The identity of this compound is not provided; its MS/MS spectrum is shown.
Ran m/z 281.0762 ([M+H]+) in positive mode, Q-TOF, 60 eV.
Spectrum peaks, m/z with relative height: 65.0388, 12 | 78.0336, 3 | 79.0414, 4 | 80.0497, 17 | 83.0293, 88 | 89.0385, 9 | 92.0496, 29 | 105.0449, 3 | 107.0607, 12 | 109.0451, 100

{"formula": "C13H13FN2O2S", "smiles": "Cc1cc(S(=O)(=O)NCc2ccccn2)ccc1F"}
